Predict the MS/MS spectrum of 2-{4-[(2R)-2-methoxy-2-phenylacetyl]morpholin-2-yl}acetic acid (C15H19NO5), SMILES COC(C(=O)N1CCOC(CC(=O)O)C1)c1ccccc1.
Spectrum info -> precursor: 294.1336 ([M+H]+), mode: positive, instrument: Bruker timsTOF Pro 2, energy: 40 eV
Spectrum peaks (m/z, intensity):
tall (>30%)	85.0282 [C4H5O2+], 105.0699 [C8H9+], 132.0810 [C9H10N+], 150.0912 [C9H12NO+], 234.1133 [C13H16NO3+]
medium (5-30%)	91.0535 [C7H7+], 106.0648 [C7H8N+]
short (<5%)	79.0533 [C6H7+], 104.0513 [C7H6N+], 117.0565 [C5H9O3+], 121.0653 [C8H9O+], 126.0527, 148.0737, 158.0562 [C7H10O4+]
